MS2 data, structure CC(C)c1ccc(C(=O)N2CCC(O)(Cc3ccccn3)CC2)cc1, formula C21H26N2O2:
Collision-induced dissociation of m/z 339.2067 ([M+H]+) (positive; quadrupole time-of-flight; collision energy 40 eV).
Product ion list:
strong (>30%): 147.0813
medium (5-30%): 91.0549 119.0863 146.0973 158.0974
weak (<5%): 130.0657 131.0737 143.0739
Ion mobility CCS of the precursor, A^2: 185.3
